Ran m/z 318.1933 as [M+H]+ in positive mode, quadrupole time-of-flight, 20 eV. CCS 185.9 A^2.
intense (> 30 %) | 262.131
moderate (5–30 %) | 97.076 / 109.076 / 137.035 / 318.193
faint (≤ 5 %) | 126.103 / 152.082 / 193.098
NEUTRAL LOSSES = C4H8 (butene) to 262.131
FORMULA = C16H23N5O2
SMILES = Cc1c(CNC(=O)Nc2ccc(OCC(C)C)nc2)cnn1C
NAME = 3-[(1,5-dimethyl-1H-pyrazol-4-yl)methyl]-1-[6-(2-methylpropoxy)pyridin-3-yl]urea
